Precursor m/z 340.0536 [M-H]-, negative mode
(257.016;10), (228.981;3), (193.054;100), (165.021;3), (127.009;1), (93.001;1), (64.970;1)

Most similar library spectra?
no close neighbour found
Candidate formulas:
C14H14Cl2FN5 (-0.4 ppm), C14H16ClN3O3S (+2.3 ppm), C16H17Cl2NO3 (+6.8 ppm); 107 CHNOPSFCl formulas within 10 ppm
Neutral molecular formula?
C14H16ClN3O3S
Precursor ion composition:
C14H15ClN3O3S-
Resolved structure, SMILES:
CC(C(=O)NC1CC1)S(=O)(=O)Cc1cn2cc(Cl)ccc2n1
Instrument:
Bruker timsTOF Pro 2
Which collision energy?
20 eV
Collision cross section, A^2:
177.7
